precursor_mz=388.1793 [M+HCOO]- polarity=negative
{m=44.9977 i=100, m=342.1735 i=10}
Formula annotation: C18H22FN5O. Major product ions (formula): 342.1735 C18H21FN5O-. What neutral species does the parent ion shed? CH2O2 (formic acid from the adduct) to 342.1735. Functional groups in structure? urea; benzene ring; piperidine; aryl fluoride. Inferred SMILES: Cc1ccc(N2CCCC(NC(=O)NCc3cccc(F)c3)C2)nn1. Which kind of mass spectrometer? Orbitrap ID-X. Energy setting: 20% (normalized).
